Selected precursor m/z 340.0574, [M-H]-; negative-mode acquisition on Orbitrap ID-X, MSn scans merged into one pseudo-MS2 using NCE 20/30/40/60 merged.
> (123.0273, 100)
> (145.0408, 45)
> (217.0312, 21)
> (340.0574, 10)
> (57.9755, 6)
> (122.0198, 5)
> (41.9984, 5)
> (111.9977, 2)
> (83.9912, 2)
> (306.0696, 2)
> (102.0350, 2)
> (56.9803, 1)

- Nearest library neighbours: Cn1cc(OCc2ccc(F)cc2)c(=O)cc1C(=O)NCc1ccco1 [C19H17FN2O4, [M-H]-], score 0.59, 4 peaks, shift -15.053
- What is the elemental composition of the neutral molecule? C17H15N3OS2
- Single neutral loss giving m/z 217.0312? C7H7S
- Functional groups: amide; thioether; benzene ring
- Canonical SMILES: c1cc(C)ccc1SCc1nnc(NC(=O)c2ccccc2)s1
